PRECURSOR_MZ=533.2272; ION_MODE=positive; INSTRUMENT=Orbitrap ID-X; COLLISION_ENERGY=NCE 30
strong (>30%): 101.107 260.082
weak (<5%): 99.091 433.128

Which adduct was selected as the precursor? [M+H]+. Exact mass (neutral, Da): 532.2198. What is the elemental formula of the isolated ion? C29H28F3N6O+. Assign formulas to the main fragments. 260.082 C16H10N3O+, 101.107 C5H13N2+, 99.091 C5H11N2+. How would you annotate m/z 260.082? C16H10N3O+. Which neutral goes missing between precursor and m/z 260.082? C13H18F3N3. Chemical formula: C29H27F3N6O. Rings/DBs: 18. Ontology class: Benzenoids > Benzene and substituted derivatives > Anilides. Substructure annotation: amide; tertiary amine; benzene ring; piperazine; imidazole; trifluoromethyl; alkyne. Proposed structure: Cc1ccc(C(=O)Nc2ccc(CN3CCN(C)CC3)c(C(F)(F)F)c2)cc1C#Cc1cnc2cccnn12. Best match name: Ponatinib.
